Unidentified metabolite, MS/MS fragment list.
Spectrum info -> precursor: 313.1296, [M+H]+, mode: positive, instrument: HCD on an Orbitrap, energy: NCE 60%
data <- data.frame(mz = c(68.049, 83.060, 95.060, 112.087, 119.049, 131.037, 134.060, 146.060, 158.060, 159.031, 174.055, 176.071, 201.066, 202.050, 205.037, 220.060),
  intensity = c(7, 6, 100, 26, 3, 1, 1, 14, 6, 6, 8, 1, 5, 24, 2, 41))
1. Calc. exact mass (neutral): 312.1222
2. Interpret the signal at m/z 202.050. C11H8NO3+
3. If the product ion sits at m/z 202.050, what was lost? C5H9N3
4. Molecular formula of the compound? C16H16N4O3
5. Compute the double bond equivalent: 11
6. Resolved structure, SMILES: COc1ccc2c(=O)c(C(=O)NCCc3cnc[nH]3)c[nH]c2c1
